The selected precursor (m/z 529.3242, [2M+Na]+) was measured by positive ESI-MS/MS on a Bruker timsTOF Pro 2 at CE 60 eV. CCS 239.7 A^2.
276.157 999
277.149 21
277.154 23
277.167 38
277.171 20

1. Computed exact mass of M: 253.1678
2. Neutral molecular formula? C14H23NO3
3. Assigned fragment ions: 276.157 C14H23NNaO3+
